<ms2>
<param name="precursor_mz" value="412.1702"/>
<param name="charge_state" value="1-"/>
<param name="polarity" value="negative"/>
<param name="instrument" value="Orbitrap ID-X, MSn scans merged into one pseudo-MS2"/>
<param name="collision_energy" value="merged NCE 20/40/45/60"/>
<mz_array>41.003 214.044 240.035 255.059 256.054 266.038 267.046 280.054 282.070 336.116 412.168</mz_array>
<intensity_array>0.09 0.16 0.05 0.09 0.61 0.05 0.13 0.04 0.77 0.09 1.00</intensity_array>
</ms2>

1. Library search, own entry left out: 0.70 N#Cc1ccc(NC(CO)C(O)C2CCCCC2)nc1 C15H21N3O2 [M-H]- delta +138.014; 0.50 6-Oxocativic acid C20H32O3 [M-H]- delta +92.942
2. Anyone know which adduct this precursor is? [M-H]-
3. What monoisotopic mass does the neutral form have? 413.1773
4. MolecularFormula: C22H27N3O3S
5. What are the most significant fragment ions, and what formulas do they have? 282.070 C15H12N3OS-; 280.054 C15H10N3OS-; 266.038 C14H8N3OS-; 256.054 C13H10N3OS-; 255.059 C14H11N2OS-; 240.035 C13H8N2OS-; 214.044 C11H8N3S-; 41.003 C2HO-
6. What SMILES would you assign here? n1csc(-c2ccc3c(c2)c(NC2CCC(OCCOC)CC2)cc(=O)n3C)c1
7. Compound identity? CD38 inhibitor 1
